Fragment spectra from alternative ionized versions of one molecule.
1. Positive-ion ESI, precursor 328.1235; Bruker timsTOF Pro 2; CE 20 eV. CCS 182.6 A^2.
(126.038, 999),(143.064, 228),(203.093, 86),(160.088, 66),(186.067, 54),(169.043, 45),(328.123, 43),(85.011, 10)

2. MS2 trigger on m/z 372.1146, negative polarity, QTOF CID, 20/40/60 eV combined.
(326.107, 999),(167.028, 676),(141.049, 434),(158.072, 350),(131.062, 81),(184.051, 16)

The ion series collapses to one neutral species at 327.1162 from 328.1235 as [M+H]+; 327.1164 from 372.1146 as [M+HCOO]-.
Elemental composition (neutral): C16H17N5OS
Annotated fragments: from the [M+H]+ precursor, 203.093 C10H11N4O+, 186.067 C10H8N3O+, 160.088 C9H10N3+, 143.064 C6H11N2S+, 126.038 C6H8NS+
Structure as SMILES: c1c(NC(=O)NC(C)c2csc(C)n2)cnn1-c1ccccc1
Library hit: 1-[1-(2-methyl-1,3-thiazol-4-yl)ethyl]-3-(1-phenyl-1H-pyrazol-4-yl)urea
